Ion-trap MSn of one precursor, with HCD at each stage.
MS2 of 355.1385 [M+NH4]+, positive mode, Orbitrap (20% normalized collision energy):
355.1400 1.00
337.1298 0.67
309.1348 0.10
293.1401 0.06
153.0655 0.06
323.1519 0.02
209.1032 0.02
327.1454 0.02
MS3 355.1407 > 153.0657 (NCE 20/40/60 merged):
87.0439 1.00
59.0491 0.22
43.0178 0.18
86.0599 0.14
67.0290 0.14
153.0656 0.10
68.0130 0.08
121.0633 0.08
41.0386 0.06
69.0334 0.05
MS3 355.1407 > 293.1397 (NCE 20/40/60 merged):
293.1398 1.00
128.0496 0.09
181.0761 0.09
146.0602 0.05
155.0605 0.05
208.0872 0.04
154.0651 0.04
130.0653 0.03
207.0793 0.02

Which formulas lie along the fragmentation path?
C16H18F3N4O2+ -(C9H9F3N2)-> C7H9N2O2+
C16H18F3N4O2+ -(C2F2)-> C14H18FN4O2+
Chemical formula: C16H14F3N3O2. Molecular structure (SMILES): CC(C(=O)N1Cc2ccccc2C1)n1nc(C(F)(F)F)ccc1=O.
